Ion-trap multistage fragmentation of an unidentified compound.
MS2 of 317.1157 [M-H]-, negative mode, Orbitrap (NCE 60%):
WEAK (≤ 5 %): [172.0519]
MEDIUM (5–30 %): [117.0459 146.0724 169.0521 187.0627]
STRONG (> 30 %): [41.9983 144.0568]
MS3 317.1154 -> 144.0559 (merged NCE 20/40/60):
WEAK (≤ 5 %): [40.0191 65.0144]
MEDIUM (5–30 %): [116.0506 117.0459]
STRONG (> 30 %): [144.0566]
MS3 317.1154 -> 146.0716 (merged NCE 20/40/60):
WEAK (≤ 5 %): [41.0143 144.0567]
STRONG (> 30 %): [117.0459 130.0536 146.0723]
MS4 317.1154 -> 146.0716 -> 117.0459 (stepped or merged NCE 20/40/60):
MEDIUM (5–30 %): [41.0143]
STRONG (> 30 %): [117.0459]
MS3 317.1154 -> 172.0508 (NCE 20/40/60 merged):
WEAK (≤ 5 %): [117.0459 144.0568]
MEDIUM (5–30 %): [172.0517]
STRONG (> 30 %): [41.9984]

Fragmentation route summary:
C17H13N6O- -(C9H7N3O)-> C8H6N3-
C17H13N6O- -(C9H5N3O)-> C8H8N3- -(CH3N)-> C7H5N2-
C17H13N6O- -(C8H7N3)-> C9H6N3O-
Formula: C17H14N6O
Smiles: O=C(NCc1nc2ccccc2[nH]1)c1cc(-c2ccncc2)n[nH]1
